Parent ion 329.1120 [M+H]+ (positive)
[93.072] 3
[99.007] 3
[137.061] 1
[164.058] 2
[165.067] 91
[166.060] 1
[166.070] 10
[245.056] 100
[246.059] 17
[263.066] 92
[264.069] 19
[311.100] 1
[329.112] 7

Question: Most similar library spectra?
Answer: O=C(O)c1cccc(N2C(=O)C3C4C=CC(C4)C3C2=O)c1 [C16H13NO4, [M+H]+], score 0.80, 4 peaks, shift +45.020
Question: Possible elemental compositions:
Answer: C17H16N2O5 (-3.7 ppm), C12H20Cl2F2N4 (+4.3 ppm), C9H18ClFN6O4 (-4.5 ppm), C8H21ClN8S2 (+8.6 ppm); 71 CHNOPSFCl formulas within 10 ppm
Question: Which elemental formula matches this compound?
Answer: C17H16N2O5
Question: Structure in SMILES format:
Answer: Cn1c(=O)oc2cc(NC(=O)C3C4C=CC(C4)C3C(=O)O)ccc21
Question: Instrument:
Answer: Bruker timsTOF Pro 2
Question: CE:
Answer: 20 eV
Question: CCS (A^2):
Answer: 178.8
